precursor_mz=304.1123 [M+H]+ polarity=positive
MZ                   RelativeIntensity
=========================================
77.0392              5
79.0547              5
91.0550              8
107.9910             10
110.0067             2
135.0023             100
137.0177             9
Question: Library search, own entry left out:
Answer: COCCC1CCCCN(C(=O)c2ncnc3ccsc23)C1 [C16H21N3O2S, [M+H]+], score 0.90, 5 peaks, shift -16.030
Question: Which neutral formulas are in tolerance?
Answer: C10H20F2NO5P (+1.0 ppm), C15H17N3O2S (+2.9 ppm), C12H13N7O3 (-9.8 ppm); 44 CHNOPSFCl formulas within 10 ppm
Question: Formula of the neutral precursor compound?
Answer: C15H17N3O2S
Question: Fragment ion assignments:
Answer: 137.0177 C6H5N2S+, 135.0023 C6H3N2S+, 91.0550 C7H7+, 79.0547 C6H7+, 77.0392 C6H5+
Question: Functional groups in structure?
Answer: amide, piperidine, thiophene, pyrimidine
Question: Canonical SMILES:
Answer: C1CCN(C(=O)c2ncnc3ccsc23)C2(C1)CCOC2
Question: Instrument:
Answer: Bruker timsTOF Pro 2
Question: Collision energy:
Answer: 60 eV
